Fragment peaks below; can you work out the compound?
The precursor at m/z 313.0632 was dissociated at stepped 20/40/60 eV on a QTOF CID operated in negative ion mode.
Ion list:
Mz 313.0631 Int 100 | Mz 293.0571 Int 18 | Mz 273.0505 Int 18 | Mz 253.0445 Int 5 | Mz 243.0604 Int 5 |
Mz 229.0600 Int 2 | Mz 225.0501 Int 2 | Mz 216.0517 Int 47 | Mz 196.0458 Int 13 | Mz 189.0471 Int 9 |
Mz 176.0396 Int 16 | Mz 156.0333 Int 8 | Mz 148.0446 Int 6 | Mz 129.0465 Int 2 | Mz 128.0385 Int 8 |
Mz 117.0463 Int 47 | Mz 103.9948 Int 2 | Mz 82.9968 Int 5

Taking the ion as [M-H]-, the neutral mass is 313.0632 + 1.0073 = 314.0705 Da.
Formula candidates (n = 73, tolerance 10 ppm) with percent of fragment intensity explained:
C16H11FN2O4 +0.6 ppm, 53%
C14H13F3N2OS +1.3 ppm, 92%
C9H11FN8O2S -1.6 ppm, 67%
C11H11F5N2O3 +4.8 ppm, 54%
For C14H13F3N2OS, m/z 273.0505 corresponds to C14H10FN2OS-; C9H11FN8O2S offers no such fragment.
Most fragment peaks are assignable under C14H13F3N2OS, so it is kept (+1.3 ppm, RDBE 8).
Fragment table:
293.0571 C14H11F2N2OS-, loss of hydrogen fluoride (FH)
273.0505 C14H10FN2OS-, loss of F2H2
216.0517 C9H7F3N2O-, loss of C5H5S
176.0396 C9H5FN2O-, loss of C5H7F2S
117.0463 C7H5N2-, loss of C7H7F3OS
Assigned: 4-{[(thiophen-2-yl)methyl]amino}-N-(2,2,2-trifluoroethyl)benzamide / C14H13F3N2OS / O=C(NCC(F)(F)F)c1ccc(NCc2cccs2)cc1
